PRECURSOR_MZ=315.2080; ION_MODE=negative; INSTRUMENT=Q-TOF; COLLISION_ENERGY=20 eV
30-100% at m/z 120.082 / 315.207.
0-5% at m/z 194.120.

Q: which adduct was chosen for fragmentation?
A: [M-H]-
Q: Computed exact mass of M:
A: 316.2151
Q: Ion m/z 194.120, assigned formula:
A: C11H16NO2-
Q: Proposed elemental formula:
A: C19H28N2O2
Q: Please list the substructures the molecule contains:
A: amide; alcohol; tertiary amine; benzene ring
Q: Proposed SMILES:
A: Cc1ccc(NC(=O)CN(C2CC2)C2CCCCC2O)c(C)c1
